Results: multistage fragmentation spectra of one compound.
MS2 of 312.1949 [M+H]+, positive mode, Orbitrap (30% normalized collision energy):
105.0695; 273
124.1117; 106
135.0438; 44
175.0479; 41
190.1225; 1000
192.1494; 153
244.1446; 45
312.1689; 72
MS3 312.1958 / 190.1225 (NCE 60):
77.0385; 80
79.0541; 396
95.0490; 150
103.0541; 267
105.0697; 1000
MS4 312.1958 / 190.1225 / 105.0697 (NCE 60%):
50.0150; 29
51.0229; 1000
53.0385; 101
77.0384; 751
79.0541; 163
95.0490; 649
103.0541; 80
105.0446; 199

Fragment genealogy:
C20H26NO2+, minus C8H10O gives C12H16NO+, minus C4H7NO gives C8H9+
Neutral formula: C20H25NO2. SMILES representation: O=C(CCCOc1ccc(C)cc1C)NCCc1ccccc1. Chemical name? 4-(2,4-dimethylphenoxy)-N-(2-phenylethyl)butanamide.
